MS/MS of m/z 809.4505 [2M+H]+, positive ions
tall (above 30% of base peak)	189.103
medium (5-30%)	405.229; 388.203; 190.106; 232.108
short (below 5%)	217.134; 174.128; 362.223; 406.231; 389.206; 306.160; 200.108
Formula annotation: C24H28N4O2. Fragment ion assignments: 405.229 C24H29N4O2+; 388.203 C24H26N3O2+; 362.223 C23H28N3O+; 232.108 C12H14N3O2+; 217.134 C13H17N2O+; 189.103 C11H13N2O+; 174.128 C12H16N+. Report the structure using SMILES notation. CC(NC(=O)c1cc2cc(C(C)(C)C)ccc2[nH]1)c1cccc(N2CCNC2=O)c1. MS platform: Bruker timsTOF Pro 2. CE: 40 eV. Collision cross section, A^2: 286.8.
